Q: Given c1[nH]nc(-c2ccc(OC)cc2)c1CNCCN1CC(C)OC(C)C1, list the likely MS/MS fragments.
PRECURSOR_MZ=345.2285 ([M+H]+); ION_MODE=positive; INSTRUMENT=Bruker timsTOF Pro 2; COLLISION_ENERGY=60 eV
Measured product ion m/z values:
[187.087  43 <C11H11N2O+>; 172.064  94 <C10H8N2O+>; 170.060  55 <C11H8NO+>; 160.076  61; 145.055  69; 144.068  67 <C9H8N2+>; 142.123  100 <C8H16NO+>; 117.058  80]
Collision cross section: 177.0
